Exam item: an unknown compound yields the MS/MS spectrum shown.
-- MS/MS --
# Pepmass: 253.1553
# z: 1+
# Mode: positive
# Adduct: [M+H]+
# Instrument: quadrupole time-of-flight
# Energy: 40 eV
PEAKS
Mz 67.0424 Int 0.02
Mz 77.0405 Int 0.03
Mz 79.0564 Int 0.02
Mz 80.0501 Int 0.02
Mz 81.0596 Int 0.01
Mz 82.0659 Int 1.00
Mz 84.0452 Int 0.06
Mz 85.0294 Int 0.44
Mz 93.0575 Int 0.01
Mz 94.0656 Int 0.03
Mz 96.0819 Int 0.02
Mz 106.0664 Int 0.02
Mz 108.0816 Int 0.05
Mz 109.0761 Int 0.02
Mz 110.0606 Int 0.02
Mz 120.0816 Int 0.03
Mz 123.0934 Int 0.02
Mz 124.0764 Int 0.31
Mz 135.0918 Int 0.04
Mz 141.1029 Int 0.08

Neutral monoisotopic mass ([M+H]+): 253.1553 - 1.0073 = 252.1480 Da
Got 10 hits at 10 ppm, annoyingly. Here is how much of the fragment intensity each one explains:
C10H21FN2O4 -2.0 ppm, 2%
C13H20N2O3 +2.5 ppm, 72%
C11H22F2N2S +3.4 ppm, 45%
C7H21N6O2P +6.6 ppm, 54%
C11H17FN6 -7.3 ppm, 54%
C13H20N2O3 accounts for m/z 124.0764 as C7H10NO+, something the runner-up C11H17FN6 cannot do.
Assigned: C13H20N2O3; ppm error +2.5; rings + double bonds 5.
The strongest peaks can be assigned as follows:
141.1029 C7H13N2O+, loss of C6H8O2
135.0918 C8H11N2+, loss of C5H10O3
124.0764 C7H10NO+, loss of C6H11NO2
108.0816 C7H10N+, loss of C6H11NO3
85.0294 C4H5O2+, loss of C9H16N2O
84.0452 C4H6NO+, loss of C9H15NO2
82.0659 C5H8N+, loss of C8H13NO3
Bond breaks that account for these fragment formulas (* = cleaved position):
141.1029 *NCCc1c(C)noc1C
124.0764 *CCc1c(C)noc1C
85.0294 *OC1CC1C(*)=O
84.0452 *NC(=O)C1CC1*
Best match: CCOC1CC1C(=O)NCCc1c(C)noc1C [C13H20N2O3]
